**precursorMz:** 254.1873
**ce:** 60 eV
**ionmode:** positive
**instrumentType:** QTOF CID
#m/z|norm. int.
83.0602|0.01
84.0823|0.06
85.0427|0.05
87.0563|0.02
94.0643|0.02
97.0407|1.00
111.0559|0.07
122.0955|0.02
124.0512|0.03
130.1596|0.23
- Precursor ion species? [M+H]+
- Possible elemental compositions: C10H24FN3O3 (-0.6 ppm), C13H23N3O2 (+3.9 ppm), C8H24ClN7 (+7.3 ppm)
- From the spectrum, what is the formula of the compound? C13H23N3O2
- RDBE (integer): 4
- Deduced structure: CCCCN(CCCC)C(=O)Cc1nonc1C
- Compound: N,N-dibutyl-2-(4-methyl-1,2,5-oxadiazol-3-yl)acetamide
